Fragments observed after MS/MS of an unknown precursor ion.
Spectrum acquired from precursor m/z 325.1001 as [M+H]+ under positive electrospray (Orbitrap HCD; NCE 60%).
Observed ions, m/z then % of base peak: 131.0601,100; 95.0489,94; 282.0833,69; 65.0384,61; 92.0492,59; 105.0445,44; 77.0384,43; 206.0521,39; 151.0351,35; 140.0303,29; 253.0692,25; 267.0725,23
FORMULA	C16H10F2N6
SMILES	Fc1cc(F)cc(-c2[nH]ncc2-c2nnnn2-c2ccccc2)c1
